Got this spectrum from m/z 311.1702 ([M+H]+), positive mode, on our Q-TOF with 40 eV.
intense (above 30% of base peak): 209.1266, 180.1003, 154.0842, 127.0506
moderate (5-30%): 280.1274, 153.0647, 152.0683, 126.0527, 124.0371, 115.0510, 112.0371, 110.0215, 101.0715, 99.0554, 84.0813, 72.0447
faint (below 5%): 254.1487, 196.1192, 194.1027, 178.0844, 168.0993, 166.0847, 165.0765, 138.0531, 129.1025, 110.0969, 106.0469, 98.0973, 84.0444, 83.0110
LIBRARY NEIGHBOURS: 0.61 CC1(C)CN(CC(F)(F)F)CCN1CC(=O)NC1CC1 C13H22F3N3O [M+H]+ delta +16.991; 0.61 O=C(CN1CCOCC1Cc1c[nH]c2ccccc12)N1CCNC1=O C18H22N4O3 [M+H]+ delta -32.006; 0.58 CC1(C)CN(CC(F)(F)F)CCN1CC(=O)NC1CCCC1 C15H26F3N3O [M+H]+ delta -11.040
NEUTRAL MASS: 310.1617
FORMULA: C12H21F3N4O2
FRAGMENTS: 280.1274 C11H17F3N3O2+; 209.1266 C9H16F3N2+; 180.1003 C8H13F3N+; 154.0842 C6H11F3N+; 127.0506 C5H7N2O2+; 115.0510 C4H7N2O2+; 101.0715 C4H9N2O+; 72.0447 C3H6NO+
RDBE: 3
SMILES: CNC(=O)NC(=O)CN1CCN(CC(F)(F)F)CC1(C)C
NAME: 1-{2-[2,2-dimethyl-4-(2,2,2-trifluoroethyl)piperazin-1-yl]acetyl}-3-methylurea
